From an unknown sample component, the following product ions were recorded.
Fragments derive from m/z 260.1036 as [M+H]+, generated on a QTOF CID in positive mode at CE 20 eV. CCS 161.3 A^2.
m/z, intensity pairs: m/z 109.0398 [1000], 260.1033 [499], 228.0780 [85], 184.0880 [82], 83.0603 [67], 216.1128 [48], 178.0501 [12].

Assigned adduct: [M+H]+. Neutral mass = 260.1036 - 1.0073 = 259.0963 Da.
Neutral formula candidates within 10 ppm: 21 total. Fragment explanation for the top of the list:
C10H14FN3O4 -2.0 ppm, 99%
C13H13N3O3 +2.4 ppm, 100%
C7H14N7O2P +6.4 ppm, 100%
Tied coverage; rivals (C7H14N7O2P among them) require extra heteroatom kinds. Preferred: C13H13N3O3, +2.4 ppm, RDBE 9.
Fragment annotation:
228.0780 C12H10N3O2+, loss of methanol (CH4O)
216.1128 C12H14N3O+, loss of carbon dioxide (CO2)
184.0880 C11H10N3+, loss of C2H4O3
109.0398 C5H5N2O+, loss of C8H9NO2
83.0603 C4H7N2+, loss of C9H7NO3
Fragment-to-structure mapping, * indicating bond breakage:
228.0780 *C(=O)c1ccc(NC(=O)c2cnn(C)c2)cc1
109.0398 *C(=O)c1cnn(C)c1
83.0603 *c1cnn(C)c1
It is methyl 4-(1-methyl-1H-pyrazole-4-amido)benzoate, C13H13N3O3; SMILES string COC(=O)c1ccc(NC(=O)c2cnn(C)c2)cc1.
